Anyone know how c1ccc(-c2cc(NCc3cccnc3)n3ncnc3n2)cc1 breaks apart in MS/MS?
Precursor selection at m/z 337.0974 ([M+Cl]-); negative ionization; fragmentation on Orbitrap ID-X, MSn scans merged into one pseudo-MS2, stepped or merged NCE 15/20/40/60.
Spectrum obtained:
strong (>30%): 195.0674 [C11H7N4-] 301.1206 [C17H13N6-]
medium (5-30%): 41.0143 155.0490 182.0596 208.0626 [C11H6N5-] 209.0704 [C11H7N5-] 219.0925
